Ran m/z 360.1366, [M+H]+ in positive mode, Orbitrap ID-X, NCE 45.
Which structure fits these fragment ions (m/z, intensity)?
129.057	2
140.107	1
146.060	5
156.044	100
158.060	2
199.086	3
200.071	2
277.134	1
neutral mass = 359.1304
precursor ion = C18H22N3O3S+
fragments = 199.086 C12H11N2O+; 156.044 C10H6NO+
formula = C18H21N3O3S
rdbe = 10
groups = amide, benzene ring, pyridine, morpholine
smiles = N=S1(=O)CCC2(CC1)CN(C(=O)c1ccc3ccncc3c1)CCO2
